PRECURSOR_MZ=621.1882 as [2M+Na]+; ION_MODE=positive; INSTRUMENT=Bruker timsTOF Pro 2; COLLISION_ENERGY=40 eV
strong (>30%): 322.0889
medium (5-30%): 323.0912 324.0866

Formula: C14H18FNO3S
Which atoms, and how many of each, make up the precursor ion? C28H36F2N2NaO6S2+
Degree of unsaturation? 6
